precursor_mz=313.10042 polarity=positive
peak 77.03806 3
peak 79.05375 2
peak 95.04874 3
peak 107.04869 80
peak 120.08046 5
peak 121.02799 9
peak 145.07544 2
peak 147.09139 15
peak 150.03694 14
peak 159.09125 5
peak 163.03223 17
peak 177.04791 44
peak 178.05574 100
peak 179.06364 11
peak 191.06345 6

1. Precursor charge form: [M+H]+
2. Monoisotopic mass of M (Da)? 312.0932
3. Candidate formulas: C17H16N2O2S (-0.3 ppm), C9H18ClFN6OS (-1.3 ppm), C11H19Cl2FN4O (+3.7 ppm), C10H19ClFN4O2P (+4.2 ppm); 28 CHNOPSFCl formulas within 5 ppm
4. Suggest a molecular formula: C17H16N2O2S
5. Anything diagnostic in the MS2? 77.03806 = phenyl
6. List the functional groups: ketone; phenol; thioether; benzene ring; imidazole
7. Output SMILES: Cc1cc2nc(SCC(=O)c3ccc(O)cc3)[nH]c2cc1C
8. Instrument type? Orbitrap ID-X
9. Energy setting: 60% (normalized)
